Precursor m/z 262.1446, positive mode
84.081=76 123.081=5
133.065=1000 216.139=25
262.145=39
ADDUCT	[M+H]+
NEUTRAL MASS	261.1365
FORMULA	C15H19NO3
PRECURSOR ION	C15H20NO3+
FRAGMENTS	133.065 C9H9O+; 84.081 C5H10N+
SMILES	Cc1cc(C)cc(C(=O)N2CCCCC2C(=O)O)c1
NAME	1-(3,5-DIMETHYLBENZOYL)PIPERIDINE-2-CARBOXYLIC ACID
INSTRUMENT	Orbitrap ID-X
COLLISION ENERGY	NCE 20
